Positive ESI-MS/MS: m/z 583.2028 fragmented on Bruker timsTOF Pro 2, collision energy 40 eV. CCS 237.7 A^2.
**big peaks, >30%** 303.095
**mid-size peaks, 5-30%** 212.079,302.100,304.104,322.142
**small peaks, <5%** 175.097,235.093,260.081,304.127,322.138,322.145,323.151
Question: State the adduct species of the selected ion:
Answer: [2M+Na]+
Question: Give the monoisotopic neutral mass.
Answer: 280.1073
Question: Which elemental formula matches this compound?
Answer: C14H12N6O
Question: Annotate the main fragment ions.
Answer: 303.095 C14H12N6NaO+
Question: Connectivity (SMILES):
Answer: n1nnc(C)n1-c1cccc(NC(=O)c2ccccn2)c1
Question: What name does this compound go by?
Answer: N-[3-(5-methyl-1H-1,2,3,4-tetrazol-1-yl)phenyl]pyridine-2-carboxamide
